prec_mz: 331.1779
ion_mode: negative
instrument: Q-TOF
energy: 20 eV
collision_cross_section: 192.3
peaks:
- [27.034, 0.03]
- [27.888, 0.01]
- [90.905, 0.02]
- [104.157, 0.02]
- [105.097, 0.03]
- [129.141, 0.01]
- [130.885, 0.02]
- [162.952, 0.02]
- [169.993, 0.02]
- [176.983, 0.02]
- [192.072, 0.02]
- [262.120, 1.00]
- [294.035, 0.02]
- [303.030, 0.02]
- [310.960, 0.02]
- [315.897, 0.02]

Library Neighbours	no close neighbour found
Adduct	[M-H]-
Neutral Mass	332.1848
Candidate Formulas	C17H24N4O3 (+1.0 ppm), C13H28F3N2O2P (+3.4 ppm), C15H29N2O4P (-4.0 ppm), C16H29ClN2O3 (-4.5 ppm), C15H21FN8 (-6.5 ppm); 26 CHNOPSFCl formulas within 10 ppm
Formula	C17H24N4O3
Groups	amide, pyrazole
Smiles	CC(C)c1nocc1C(=O)NCC1CCCOC1c1ccnn1C
